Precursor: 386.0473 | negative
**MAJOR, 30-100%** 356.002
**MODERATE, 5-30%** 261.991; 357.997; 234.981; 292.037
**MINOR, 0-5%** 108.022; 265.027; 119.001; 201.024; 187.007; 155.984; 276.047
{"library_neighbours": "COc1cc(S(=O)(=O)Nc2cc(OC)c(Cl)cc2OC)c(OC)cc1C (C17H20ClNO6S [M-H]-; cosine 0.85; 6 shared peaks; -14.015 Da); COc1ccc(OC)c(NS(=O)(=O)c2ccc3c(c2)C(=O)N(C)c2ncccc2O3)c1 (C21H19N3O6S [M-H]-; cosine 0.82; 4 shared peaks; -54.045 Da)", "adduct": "[M-H]-", "formula": "C16H18ClNO6S", "smiles": "COc1ccc(OC)c(S(=O)(=O)Nc2cc(OC)c(Cl)cc2OC)c1", "name": "N-(4-chloro-2,5-dimethoxyphenyl)-2,5-dimethoxybenzene-1-sulfonamide", "instrument": "Bruker timsTOF Pro 2", "collision_energy": "40 eV", "ccs": "183.2"}
